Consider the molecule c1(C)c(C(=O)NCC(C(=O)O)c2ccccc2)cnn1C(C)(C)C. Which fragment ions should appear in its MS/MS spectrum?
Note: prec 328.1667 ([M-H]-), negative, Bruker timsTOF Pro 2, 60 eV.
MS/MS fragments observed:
strong (>30%): 81.045 106.041 124.051
medium (5-30%): 80.037 80.050 90.009 123.043 137.109 180.115
CCS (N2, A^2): 263.7
